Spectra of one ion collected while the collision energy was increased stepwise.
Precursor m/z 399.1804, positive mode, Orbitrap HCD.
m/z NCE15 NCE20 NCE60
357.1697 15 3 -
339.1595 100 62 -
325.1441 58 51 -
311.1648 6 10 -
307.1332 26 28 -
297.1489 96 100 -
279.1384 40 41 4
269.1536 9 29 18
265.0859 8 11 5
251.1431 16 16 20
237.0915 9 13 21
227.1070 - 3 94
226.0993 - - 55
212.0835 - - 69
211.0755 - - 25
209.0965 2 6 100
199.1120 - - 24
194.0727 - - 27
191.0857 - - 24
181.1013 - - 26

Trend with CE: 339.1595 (C21H23O4+) dominant early, 209.0965 (C15H13O+) dominant late.
Q: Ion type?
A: [M+H-H2O]+
Q: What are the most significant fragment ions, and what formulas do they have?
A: 357.1697 C21H25O5+; 339.1595 C21H23O4+; 325.1441 C20H21O4+; 307.1332 C20H19O3+; 297.1489 C19H21O3+; 279.1384 C19H19O2+; 269.1536 C18H21O2+; 265.0859 C17H13O3+
Q: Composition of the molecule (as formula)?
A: C23H28O7
Q: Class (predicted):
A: Lipids and lipid-like molecules > Steroids and steroid derivatives
Q: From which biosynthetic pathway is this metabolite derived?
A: Terpenoids / Diterpenoids / Abeoabietane diterpenoids
Q: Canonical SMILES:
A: COC(=O)C1(C)C(=O)C=CC2(C)c3c(O)cc(C(C)C)cc3C(O)C(OC(C)=O)C12
